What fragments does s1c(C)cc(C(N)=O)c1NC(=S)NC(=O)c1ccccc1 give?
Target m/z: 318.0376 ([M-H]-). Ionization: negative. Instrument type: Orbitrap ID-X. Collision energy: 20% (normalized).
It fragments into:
57.975; 0.33 / 120.045; 0.09 / 121.040; 0.17 / 137.017; 0.03 / 155.028; 0.17 / 180.023; 0.09 / 196.984; 1.00 / 259.054; 0.05 / 284.049; 0.10 / 318.037; 0.05
